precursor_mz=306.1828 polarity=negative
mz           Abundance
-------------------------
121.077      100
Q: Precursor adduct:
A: [M+HCOO]-
Q: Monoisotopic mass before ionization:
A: 261.1841
Q: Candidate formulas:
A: C15H23N3O (+1.9 ppm), C12H24FN3O2 (-2.5 ppm), C13H28NO2P (-4.5 ppm), C14H28ClNO (-5.1 ppm), C8H20FN9 (+7.8 ppm)
Q: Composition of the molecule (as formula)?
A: C15H23N3O
Q: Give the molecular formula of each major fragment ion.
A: 121.077 C7H9N2-
Q: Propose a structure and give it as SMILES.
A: Cc1ccc(NC(=O)NC(C)(C)C2CCC2)c(C)n1
Q: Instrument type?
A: Bruker timsTOF Pro 2
Q: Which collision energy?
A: 40 eV
Q: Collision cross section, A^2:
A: 179.3
